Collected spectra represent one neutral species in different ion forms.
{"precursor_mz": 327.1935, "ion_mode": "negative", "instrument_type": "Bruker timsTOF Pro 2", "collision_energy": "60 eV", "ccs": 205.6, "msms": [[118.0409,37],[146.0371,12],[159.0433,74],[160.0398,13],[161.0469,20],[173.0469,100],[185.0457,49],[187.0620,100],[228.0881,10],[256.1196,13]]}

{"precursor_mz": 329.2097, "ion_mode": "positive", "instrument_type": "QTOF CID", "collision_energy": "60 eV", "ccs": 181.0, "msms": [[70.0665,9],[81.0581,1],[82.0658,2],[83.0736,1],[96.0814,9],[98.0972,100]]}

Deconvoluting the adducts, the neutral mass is 328.2008 from 327.1935 as [M-H]-, 328.2024 from 329.2097 as [M+H]+.
{"formula": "C17H24N6O", "fragments": "from the [M+H]+ precursor, 98.0972 C6H12N+; 96.0814 C6H10N+; 70.0665 C4H8N+", "name": "8-[4-(1-methylpiperidin-3-yl)piperazin-1-yl]-3H,4H-pyrido[3,4-d]pyrimidin-4-one", "smiles": "c1(N2CCN(C3CCCN(C)C3)CC2)nccc2c(=O)[nH]cnc12"}
